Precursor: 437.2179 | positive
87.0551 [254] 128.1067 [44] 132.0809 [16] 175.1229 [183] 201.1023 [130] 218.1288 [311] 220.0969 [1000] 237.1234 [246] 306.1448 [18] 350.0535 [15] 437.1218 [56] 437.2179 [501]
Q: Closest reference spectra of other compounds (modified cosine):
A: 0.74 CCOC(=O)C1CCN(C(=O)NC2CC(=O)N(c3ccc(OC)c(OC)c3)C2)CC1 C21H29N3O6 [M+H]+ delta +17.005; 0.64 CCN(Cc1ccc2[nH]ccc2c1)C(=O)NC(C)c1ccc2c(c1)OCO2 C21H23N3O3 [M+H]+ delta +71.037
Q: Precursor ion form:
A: [M+H]+
Q: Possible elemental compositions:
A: C19H29ClN8O2 (+1.0 ppm), C24H28N4O4 (-1.0 ppm), C16H30ClFN8O3 (-1.6 ppm), C25H24N8 (-4.1 ppm), C17H33N4O7P (+4.4 ppm); 68 CHNOPSFCl formulas within 5 ppm
Q: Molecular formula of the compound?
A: C24H28N4O4
Q: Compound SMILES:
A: C1C(NC(=O)NCCn2c(C)cc3ccccc32)CC(=O)N1c1ccc(OC)c(OC)c1
Q: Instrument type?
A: Orbitrap ID-X
Q: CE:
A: 20% (normalized)
